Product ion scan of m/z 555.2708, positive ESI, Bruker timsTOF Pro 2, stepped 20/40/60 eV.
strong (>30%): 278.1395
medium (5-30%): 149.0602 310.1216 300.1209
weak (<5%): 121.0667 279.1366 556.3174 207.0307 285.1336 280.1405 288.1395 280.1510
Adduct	[2M+H]+
Formula	C15H19NO4
Smiles	CCOc1cccc(C(=O)N2CCC(C)(C(=O)O)C2)c1
